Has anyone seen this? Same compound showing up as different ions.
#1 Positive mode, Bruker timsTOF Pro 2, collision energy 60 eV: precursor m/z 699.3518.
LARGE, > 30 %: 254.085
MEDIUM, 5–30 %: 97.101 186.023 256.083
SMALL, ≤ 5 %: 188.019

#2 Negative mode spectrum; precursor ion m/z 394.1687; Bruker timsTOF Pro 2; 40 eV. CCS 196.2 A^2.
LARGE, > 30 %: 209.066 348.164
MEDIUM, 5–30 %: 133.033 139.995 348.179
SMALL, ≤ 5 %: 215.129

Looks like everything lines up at 349.1723 from 699.3518 as [2M+H]+, 349.1705 from 394.1687 as [M+HCOO]- neutral.
Q: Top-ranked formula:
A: C19H27NO3S
Q: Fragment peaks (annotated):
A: from the [M+HCOO]- precursor, 348.164 C19H26NO3S-, 209.066 C11H13O2S-, 139.995 C6H4O2S-, 133.033 C5H9O2S-
Q: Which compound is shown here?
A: 4-(cyclopentanesulfonyl)-N-(1-methylcyclohexyl)benzamide
Q: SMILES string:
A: C1CCCC(C)(NC(=O)c2ccc(S(=O)(=O)C3CCCC3)cc2)C1
